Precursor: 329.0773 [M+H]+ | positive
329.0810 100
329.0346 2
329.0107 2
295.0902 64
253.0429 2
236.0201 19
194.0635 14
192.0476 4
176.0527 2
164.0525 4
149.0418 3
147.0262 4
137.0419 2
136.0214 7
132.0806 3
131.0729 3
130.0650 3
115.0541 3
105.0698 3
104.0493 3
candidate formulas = C12H9ClN10 (0.0 ppm), C17H16N2OS2 (-1.2 ppm), C19H17ClOS (+3.5 ppm), C11H13ClF4N4O (-4.2 ppm); 47 CHNOPSFCl formulas within 5 ppm
formula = C17H16N2OS2
fragments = 295.0902 C17H15N2OS+, 236.0201 C11H10NOS2+
smiles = CC1CCc2sc3nc(S)n(-c4ccccc4)c(=O)c3c2C1
instrument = Orbitrap ID-X
collision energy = NCE 20/45/60 merged
